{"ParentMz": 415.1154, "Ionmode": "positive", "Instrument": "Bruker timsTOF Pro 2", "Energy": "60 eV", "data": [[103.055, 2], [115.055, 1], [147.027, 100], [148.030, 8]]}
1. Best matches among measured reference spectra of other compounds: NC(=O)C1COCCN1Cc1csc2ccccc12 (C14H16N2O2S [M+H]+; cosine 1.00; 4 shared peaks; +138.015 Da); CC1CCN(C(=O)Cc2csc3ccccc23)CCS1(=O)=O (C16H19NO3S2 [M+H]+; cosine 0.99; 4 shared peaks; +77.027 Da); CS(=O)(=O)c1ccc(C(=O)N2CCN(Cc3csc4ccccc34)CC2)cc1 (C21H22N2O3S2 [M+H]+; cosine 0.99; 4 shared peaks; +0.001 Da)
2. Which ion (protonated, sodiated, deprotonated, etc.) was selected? [M+H]+
3. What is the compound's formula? C21H22N2O3S2
4. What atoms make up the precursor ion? C21H23N2O3S2+
5. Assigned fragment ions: 147.027 C9H7S+
6. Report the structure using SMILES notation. c1(CN2CCN(C(=O)c3cccc(S(C)(=O)=O)c3)CC2)csc2ccccc12
